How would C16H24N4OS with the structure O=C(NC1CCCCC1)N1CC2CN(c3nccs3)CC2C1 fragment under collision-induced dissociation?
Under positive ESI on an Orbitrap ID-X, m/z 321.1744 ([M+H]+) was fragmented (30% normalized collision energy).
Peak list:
strong (>30%): 196.090 [C9H14N3S+] 321.174 [C16H25N4OS+]
medium (5-30%): 222.069 [C10H12N3OS+] 239.096 [C10H15N4OS+]
weak (<5%): 163.032 [C8H7N2S+]
